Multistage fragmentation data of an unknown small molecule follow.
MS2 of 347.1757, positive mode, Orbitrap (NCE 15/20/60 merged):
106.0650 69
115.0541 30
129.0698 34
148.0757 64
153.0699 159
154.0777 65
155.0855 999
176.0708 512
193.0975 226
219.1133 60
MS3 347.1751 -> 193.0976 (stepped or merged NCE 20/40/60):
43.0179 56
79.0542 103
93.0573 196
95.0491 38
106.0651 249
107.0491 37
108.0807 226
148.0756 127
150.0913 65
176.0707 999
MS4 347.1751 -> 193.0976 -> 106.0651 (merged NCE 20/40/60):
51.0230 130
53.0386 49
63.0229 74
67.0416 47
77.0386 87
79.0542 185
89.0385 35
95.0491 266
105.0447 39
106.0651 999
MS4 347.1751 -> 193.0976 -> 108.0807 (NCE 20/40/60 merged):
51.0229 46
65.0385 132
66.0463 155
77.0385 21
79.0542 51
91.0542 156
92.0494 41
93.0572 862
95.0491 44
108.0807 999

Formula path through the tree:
C22H23N2O2+ -(C12H10)-> C10H13N2O2+ -(C3H5NO2)-> C7H8N+
C22H23N2O2+ -(C12H10)-> C10H13N2O2+ -(C3H3NO2)-> C7H10N+
Q: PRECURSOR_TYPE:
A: [M+H]+
Q: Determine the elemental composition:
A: C22H22N2O2
Q: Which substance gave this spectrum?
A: PLpro inhibitor
Q: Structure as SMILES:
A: CC(=O)Nc1ccc(C)c(C(=O)NC(C)c2cccc3ccccc23)c1
